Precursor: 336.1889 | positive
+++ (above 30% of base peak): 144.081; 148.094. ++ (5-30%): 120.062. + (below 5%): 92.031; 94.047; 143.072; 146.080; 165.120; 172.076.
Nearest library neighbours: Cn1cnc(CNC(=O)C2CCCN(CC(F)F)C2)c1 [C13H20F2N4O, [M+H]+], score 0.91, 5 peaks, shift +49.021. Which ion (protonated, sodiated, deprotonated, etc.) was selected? [M+H]+. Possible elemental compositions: C13H29N5OS2 (+0.8 ppm), C10H25ClF3N7 (+1.2 ppm), C18H23F2N3O (+2.1 ppm), C8H24F3N9S (-3.4 ppm), C17H28ClF2NO (-3.4 ppm); 24 CHNOPSFCl formulas within 10 ppm. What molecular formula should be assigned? C18H23F2N3O. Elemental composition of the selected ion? C18H24F2N3O+. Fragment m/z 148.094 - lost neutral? C11H12N2O. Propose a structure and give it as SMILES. c12ccc(C)cc1[nH]cc2CC(=O)NC1CCN(CC(F)F)CC1. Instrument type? Bruker timsTOF Pro 2. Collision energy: 40 eV. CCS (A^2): 180.7.
